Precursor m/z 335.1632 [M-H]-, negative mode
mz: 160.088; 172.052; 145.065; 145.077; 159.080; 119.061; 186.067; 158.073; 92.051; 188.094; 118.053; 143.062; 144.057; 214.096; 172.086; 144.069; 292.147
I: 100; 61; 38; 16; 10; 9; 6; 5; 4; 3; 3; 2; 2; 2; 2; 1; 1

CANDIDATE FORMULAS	C18H20N6O (+1.8 ppm), C10H21F5N6O (+2.3 ppm), C23H22F2 (+4.5 ppm), C20H26F2S (-5.5 ppm), C15H24N6OS (-8.2 ppm); 41 CHNOPSFCl formulas within 10 ppm
FORMULA	C18H20N6O
GROUPS	amide, benzene ring, pyridine
SMILES	Cc1ccc(NC(=O)CCCc2ccccn2)cc1-n1nnnc1C
INSTRUMENT	Bruker timsTOF Pro 2
COLLISION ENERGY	40 eV
CCS	186.8
